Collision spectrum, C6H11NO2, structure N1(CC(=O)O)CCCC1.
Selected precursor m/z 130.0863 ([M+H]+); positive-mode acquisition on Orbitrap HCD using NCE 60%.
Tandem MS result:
  m/z (Th) norm. int. annotation
================================
    42.034       0.39     C2H4N+
    55.054       0.23      C4H7+
    56.049       0.07     C3H6N+
    70.065       0.06     C4H8N+
    84.080       1.00    C5H10N+
